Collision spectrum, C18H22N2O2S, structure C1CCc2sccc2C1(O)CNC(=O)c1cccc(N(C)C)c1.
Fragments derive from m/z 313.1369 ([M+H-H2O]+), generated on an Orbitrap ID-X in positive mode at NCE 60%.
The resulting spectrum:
Peak m/z	rel_int
120.0804	1.00
148.0753	0.49
138.0909	0.40
42.0337	0.16
79.0538	0.16
105.0569	0.09
91.0538	0.06
93.0695	0.05
103.0538	0.03
118.0647	0.03
175.0864	0.03
95.0487	0.03
122.0960	0.02
